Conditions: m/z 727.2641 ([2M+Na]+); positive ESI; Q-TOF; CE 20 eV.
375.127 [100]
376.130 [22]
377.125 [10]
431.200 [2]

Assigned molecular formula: C16H21FN4O2S
